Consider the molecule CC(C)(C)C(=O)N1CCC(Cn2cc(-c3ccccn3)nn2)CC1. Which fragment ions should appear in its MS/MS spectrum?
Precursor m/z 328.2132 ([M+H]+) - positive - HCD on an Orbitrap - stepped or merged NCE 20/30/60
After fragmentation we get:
S (>30%)	57.0698 [C4H9+]	98.0963 [C6H12N+]	328.2132 [C18H26N5O+]
M (5-30%)	182.1540 [C11H20NO+]	300.2073
W (<5%)	119.0602 [C7H7N2+]	199.1231	110.0597 [C6H8NO+]	207.1493	41.0385 [C3H5+]
